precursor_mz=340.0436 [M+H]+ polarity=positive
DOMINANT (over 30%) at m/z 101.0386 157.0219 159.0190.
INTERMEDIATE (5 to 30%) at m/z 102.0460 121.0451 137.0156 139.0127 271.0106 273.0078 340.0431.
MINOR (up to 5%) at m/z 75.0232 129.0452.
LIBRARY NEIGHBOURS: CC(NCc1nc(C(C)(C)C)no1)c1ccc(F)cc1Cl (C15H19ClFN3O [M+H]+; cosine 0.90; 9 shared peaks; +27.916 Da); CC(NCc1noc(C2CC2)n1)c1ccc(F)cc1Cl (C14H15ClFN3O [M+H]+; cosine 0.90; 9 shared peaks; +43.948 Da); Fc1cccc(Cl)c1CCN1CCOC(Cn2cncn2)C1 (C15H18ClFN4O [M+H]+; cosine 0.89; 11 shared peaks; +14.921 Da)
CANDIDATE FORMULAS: C8H8F3N7O3S (+0.5 ppm), C18H10FNO3S (-0.6 ppm), C13H11ClFN5OS (+1.9 ppm), C13H5F4N5O2 (-4.8 ppm), C12H15ClFNO5S (+5.8 ppm); 105 CHNOPSFCl formulas within 10 ppm
FORMULA: C13H11ClFN5OS
FRAGMENTS: 271.0106 C11H9ClFN2OS+, 157.0219 C8H7ClF+, 137.0156 C8H6Cl+, 121.0451 C8H6F+, 101.0386 C8H5+, 75.0232 C6H3+
SMILES: Fc1cccc(Cl)c1CCSc1nnc(Cn2cncn2)o1
NAME: 2-{[2-(2-chloro-6-fluorophenyl)ethyl]sulfanyl}-5-[(1H-1,2,4-triazol-1-yl)methyl]-1,3,4-oxadiazole
INSTRUMENT: Bruker timsTOF Pro 2
COLLISION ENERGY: 20/40/60 eV combined
CCS: 182.5
